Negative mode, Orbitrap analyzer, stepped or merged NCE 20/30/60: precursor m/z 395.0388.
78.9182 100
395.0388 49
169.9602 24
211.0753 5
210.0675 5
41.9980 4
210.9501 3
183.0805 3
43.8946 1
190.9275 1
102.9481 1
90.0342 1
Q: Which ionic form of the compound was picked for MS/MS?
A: [M-H]-
Q: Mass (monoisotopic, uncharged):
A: 396.0473
Q: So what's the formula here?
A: C20H17BrN2O2
Q: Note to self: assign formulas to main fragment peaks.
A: 211.0753 C14H11O2-; 210.0675 C14H10O2-; 169.9602 C6H5BrN-; 78.9182 Br-; 41.9980 CNO-
Q: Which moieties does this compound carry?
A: amide; alcohol; aniline nitrogen; benzene ring; aryl bromide
Q: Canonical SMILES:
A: O=C(NNc1ccccc1Br)C(O)(c1ccccc1)c1ccccc1
